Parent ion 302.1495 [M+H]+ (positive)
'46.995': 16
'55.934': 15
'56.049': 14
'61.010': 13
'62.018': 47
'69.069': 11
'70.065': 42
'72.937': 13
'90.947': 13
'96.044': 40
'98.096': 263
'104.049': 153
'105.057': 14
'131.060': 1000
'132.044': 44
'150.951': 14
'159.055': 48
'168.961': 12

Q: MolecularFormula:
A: C16H19N3O3
Q: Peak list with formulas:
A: 159.055 C9H7N2O+; 132.044 C8H6NO+; 131.060 C8H7N2+; 104.049 C7H6N+; 98.096 C6H12N+; 96.044 C5H6NO+; 70.065 C4H8N+
Q: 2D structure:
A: CC1(C(=O)O)CCCN(C(=O)Cc2cnn3ccccc23)C1
Q: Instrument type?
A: Orbitrap ID-X
Q: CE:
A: NCE 60%
